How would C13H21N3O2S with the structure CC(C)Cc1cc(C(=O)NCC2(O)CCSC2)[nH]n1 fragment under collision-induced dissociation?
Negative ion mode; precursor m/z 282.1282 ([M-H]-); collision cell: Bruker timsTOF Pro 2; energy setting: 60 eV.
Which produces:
80.0385 0.770
81.0459 1.000
105.0324 0.274
107.0623 0.355
110.0240 0.077
123.0927 0.986
148.0866 0.191
165.1022 0.152
